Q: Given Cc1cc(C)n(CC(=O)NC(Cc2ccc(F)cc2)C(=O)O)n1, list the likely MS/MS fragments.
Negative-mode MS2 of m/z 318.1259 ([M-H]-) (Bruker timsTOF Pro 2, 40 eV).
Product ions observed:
```
95.0294 / 6 (C6H4F-)
95.0608 / 26 (C5H7N2-)
107.0610 / 16 (C6H7N2-)
109.0448 / 22 (C7H6F-)
121.0457 / 53 (C8H6F-)
136.0560 / 5 (C8H7FN-)
165.0361 / 89 (C9H6FO2-)
182.0624 / 100 (C9H9FNO2-)
```
